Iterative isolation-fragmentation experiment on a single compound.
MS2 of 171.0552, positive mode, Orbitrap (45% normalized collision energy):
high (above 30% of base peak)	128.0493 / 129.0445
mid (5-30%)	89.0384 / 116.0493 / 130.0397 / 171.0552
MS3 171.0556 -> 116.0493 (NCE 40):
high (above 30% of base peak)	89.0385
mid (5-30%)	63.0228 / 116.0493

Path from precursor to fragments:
C10H7N2O+ -(C2HNO)-> C8H6N+
Q: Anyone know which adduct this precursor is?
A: [M+H-H2O]+
Q: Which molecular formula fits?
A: C10H8N2O2
Q: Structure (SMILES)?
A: Nc1c(C(=O)O)cnc2ccccc12
